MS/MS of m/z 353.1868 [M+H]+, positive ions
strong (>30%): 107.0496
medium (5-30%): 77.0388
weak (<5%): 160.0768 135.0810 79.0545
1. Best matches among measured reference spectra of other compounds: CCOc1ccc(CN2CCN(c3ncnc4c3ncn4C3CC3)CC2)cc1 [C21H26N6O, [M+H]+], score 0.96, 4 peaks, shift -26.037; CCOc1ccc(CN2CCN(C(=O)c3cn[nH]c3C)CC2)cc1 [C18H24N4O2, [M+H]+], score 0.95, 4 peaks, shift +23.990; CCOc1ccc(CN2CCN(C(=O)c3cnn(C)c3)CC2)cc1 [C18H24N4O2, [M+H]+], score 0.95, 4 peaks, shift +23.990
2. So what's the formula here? C21H24N2O3
3. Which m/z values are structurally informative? 107.0496 = hydroxybenzyl; 77.0388 = phenyl
4. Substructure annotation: amide, lactam, benzene ring
5. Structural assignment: CCOc1ccc(CN(C)C(=O)c2cccc(N3CCCC3=O)c2)cc1
6. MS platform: Bruker timsTOF Pro 2
7. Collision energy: 60 eV
8. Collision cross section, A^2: 192.0
